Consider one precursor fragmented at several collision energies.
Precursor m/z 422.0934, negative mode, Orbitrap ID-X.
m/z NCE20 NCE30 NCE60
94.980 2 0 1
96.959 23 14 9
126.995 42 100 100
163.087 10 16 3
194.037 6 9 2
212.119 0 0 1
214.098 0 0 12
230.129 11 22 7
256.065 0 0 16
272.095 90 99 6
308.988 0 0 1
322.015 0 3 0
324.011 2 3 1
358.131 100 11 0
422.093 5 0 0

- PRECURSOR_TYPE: [M-H]-
- For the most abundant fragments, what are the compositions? 358.131 C19H21ClN3O2-; 230.129 C13H16N3O-
- Provide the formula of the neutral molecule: C19H22ClN3O4S
- Which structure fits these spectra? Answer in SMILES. Cc1cc2c(cc1NC(=O)C(C)(C)Oc1ccc(Cl)cc1)N(C)S(=O)(=O)N2C
